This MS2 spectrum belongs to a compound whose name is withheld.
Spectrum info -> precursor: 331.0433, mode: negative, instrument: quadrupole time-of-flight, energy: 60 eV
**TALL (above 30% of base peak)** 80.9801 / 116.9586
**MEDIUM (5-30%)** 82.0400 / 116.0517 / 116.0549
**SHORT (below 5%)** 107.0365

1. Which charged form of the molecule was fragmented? [M-H]-
2. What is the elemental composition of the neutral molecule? C15H13ClN4OS
3. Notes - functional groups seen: amide, benzene ring, thiophene, aryl chloride
4. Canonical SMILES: Cc1nc(C(NC(=O)c2ccc(Cl)s2)c2ccccc2)n[nH]1
